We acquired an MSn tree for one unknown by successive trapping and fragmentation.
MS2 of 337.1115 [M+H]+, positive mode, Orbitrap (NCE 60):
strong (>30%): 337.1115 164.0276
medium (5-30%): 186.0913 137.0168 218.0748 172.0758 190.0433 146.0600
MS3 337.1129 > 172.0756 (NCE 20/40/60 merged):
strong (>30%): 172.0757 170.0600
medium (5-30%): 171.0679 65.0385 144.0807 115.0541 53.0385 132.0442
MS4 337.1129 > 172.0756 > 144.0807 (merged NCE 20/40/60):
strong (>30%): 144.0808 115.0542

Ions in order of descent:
C18H17N4OS+ -(C7H7N3S)-> C11H10NO+ -(CO)-> C10H10N+
Anyone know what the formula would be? C18H16N4OS. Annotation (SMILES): c1ccc2oc(C3CCCN(c4nc5cnccc5s4)C3)nc2c1.
